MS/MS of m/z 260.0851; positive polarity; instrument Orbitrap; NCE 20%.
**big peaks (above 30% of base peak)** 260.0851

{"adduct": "[M+H]+", "formula": "C13H13N3OS"}
